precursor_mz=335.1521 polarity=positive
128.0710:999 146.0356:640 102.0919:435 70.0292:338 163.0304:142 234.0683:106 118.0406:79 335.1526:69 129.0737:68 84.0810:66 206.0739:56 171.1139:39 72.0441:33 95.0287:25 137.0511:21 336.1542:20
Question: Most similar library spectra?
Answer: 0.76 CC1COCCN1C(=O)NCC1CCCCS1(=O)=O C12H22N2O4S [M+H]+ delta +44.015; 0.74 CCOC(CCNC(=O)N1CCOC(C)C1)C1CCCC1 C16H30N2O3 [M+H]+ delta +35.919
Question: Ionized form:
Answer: [M+H]+
Question: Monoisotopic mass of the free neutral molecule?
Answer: 334.1441
Question: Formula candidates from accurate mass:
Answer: C15H26O6S (-0.6 ppm), C16H19FN4O3 (+2.1 ppm), C16H19F5N2 (-6.0 ppm); 55 CHNOPSFCl formulas within 10 ppm
Question: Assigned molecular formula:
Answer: C16H19FN4O3
Question: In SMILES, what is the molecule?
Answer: CC1CN(C(=O)NC(C)c2nc(-c3cccc(F)c3)no2)CCO1
Question: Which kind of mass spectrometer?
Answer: Bruker timsTOF Pro 2
Question: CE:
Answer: 20/40/60 eV combined
Question: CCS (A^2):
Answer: 181.2
